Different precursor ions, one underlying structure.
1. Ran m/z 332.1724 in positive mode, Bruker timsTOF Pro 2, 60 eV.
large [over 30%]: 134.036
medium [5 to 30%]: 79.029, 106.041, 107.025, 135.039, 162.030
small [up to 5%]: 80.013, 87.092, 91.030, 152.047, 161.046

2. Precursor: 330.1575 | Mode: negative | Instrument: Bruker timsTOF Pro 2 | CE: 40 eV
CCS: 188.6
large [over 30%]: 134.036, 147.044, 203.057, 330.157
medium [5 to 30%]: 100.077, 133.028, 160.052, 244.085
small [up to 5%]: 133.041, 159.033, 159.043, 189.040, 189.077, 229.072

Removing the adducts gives 331.1651 from 332.1724 as [M+H]+; 331.1648 from 330.1575 as [M-H]-.
- What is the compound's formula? C16H21N5O3
- Formula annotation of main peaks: from the [M+H]+ precursor, 162.030 C7H4N3O2+; 134.036 C6H4N3O+; 106.041 C5H4N3+
- What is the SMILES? CC(C)(C)C(=O)N1CCN(C(=O)c2ccc3[nH]c(=O)[nH]c3n2)CC1
